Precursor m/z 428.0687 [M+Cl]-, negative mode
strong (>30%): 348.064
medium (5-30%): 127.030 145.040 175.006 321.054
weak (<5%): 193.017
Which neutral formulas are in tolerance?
C20H16ClN5O2 (+0.1 ppm), C12H17ClF5N5O2 (+0.5 ppm), C20H24ClNOS2 (+1.3 ppm); 75 CHNOPSFCl formulas within 5 ppm
What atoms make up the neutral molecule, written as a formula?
C20H16ClN5O2
Give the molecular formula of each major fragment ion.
321.054 C17H10ClN4O-, 175.006 C9H4ClN2-, 127.030 C8H3N2-
Report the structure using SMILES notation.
Cc1c(NC(c2nnc(-c3ccc(C#N)cc3)o2)C(C)O)ccc(C#N)c1Cl
Which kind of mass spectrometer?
Orbitrap ID-X, MSn scans merged into one pseudo-MS2
Energy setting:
merged NCE 15/20/40/60
